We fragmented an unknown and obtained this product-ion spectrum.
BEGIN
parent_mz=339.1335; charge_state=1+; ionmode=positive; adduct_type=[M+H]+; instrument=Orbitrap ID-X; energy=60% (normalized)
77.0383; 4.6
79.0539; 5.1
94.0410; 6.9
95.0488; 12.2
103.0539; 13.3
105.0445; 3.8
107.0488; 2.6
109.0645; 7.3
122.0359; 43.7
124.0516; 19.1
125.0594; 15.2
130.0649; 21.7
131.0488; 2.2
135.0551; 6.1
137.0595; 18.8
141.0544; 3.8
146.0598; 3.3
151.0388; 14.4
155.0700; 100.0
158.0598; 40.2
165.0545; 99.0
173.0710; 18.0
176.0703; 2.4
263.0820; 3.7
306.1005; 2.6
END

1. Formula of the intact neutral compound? C19H18N2O4
2. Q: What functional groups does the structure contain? amide, methoxy, benzene ring, pyridine, furan
3. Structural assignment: COc1cc(OC)cc(C(=O)NCc2cncc(-c3ccco3)c2)c1
